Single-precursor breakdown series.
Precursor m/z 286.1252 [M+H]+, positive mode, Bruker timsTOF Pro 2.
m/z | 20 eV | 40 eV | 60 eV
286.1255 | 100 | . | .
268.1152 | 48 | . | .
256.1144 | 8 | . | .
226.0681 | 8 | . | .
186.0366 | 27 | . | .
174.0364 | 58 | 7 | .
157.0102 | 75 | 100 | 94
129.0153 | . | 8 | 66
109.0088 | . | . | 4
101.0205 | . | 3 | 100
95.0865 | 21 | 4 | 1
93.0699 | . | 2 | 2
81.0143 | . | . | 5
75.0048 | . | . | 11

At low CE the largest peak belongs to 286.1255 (C14H18F2NO3+); by high CE, 101.0205 (C5H3F2+) is largest.
Which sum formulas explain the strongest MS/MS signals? 268.1152 C14H16F2NO2+; 186.0366 C8H6F2NO2+; 174.0364 C7H6F2NO2+; 157.0102 C7H3F2O2+; 129.0153 C6H3F2O+; 101.0205 C5H3F2+; 95.0865 C7H11+
Anyone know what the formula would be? C14H17F2NO3
Deduced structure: O=C(NCCC1CCCCO1)c1c(F)ccc(O)c1F
Name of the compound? 2,6-difluoro-3-hydroxy-N-[2-(oxan-2-yl)ethyl]benzamide
